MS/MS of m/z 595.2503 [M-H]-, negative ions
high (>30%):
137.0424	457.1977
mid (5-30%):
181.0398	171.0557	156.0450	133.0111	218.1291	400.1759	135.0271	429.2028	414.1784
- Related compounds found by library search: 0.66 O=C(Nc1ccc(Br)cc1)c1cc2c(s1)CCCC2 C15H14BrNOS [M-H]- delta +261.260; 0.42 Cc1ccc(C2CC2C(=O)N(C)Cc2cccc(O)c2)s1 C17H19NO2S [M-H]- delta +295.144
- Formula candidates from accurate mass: C37H37FO6 (+0.3 ppm), C33H36N6O3S (+1.0 ppm), C35H34F2N4O3 (-3.9 ppm), C21H40ClF3N6O8 (+4.6 ppm); 281 CHNOPSFCl formulas within 5 ppm
- Proposed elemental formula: C33H36N6O3S
- Major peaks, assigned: 457.1977 C25H25N6O3-; 429.2028 C24H25N6O2-; 218.1291 C12H16N3O-
- Instrument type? Orbitrap ID-X
- Energy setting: NCE 45
